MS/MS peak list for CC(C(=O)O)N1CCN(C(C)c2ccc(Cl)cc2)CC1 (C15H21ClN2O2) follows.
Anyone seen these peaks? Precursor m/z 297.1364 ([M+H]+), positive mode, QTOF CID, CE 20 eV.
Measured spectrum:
above 30% of base peak:
159.1133 [C7H15N2O2+],139.0313 [C8H8Cl+]
5-30%:
297.1371 [C15H22ClN2O2+],113.1078 [C6H13N2+]
below 5%:
157.0974 [C7H13N2O2+]
CCS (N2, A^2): 169.2
